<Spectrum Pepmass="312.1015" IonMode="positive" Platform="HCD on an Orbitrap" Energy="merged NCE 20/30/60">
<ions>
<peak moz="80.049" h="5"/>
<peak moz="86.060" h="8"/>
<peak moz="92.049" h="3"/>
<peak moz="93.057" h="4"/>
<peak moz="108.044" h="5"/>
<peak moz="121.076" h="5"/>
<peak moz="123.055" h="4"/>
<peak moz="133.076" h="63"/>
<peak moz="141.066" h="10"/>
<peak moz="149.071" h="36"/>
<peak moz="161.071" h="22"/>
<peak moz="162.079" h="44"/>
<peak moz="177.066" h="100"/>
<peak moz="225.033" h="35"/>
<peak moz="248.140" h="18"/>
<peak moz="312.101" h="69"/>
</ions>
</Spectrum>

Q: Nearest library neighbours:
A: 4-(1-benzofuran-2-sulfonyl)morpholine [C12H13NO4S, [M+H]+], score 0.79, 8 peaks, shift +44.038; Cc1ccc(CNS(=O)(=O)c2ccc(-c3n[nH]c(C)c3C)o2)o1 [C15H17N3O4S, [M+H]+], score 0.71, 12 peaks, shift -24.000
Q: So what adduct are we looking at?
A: [M+H]+
Q: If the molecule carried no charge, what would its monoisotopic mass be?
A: 311.0940
Q: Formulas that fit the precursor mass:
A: C11H11F2N7O2 (0.0 ppm), C7H16F3N3O7 (+0.6 ppm), C13H17N3O4S (+0.8 ppm), C11H19FNO6P (+2.6 ppm), C8H17F4N3O3S (+5.0 ppm); 25 CHNOPSFCl formulas within 5 ppm
Q: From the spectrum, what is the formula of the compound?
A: C13H17N3O4S
Q: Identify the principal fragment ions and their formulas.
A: 225.033 C9H9N2O3S+; 162.079 C9H10N2O+; 161.071 C9H9N2O+; 149.071 C8H9N2O+; 133.076 C8H9N2+
Q: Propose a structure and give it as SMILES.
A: Cc1[nH]nc(-c2ccc(S(=O)(=O)N3CCOCC3)o2)c1C
Q: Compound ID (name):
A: 4-{[5-(3,4-DIMETHYL-1H-PYRAZOL-5-YL)FURAN-2-YL]SULFONYL}MORPHOLINE
